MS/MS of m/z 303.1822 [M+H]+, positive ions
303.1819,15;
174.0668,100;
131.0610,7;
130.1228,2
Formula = C16H22N4O2
Precursor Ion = C16H23N4O2+
Smiles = CCC1(C)CN(C(=O)NCc2cn3ccccc3n2)CCO1
Name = 2-ethyl-N-({imidazo[1,2-a]pyridin-2-yl}methyl)-2-methylmorpholine-4-carboxamide
Instrument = Bruker timsTOF Pro 2
Collision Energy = 20 eV
Ccs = 175.3
